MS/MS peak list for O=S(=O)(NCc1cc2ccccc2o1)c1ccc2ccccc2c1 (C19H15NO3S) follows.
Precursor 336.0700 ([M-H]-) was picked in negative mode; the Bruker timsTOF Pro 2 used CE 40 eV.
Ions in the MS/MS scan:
# M/Z  RelativeIntensity [%]  assignment
117.035  100  C8H5O-
127.055  31  C10H7-
142.067  24
143.051  5
191.018  15  C10H7O2S-
206.028  41  C10H8NO2S-
